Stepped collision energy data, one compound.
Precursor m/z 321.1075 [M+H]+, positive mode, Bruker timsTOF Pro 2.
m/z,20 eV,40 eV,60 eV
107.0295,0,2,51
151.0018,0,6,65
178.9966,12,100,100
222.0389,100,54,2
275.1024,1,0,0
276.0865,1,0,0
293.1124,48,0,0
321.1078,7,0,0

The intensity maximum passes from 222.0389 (C11H9FNOS+) at low energy to 178.9966 (C9H4FOS+) at high energy.
{"fragments": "293.1124 C15H18FN2OS+, 222.0389 C11H9FNOS+, 178.9966 C9H4FOS+, 151.0018 C8H4FS+", "formula": "C16H17FN2O2S", "smiles": "c12cc(F)ccc1sc(C(=O)N1CCNC(=O)C1CCC)c2"}
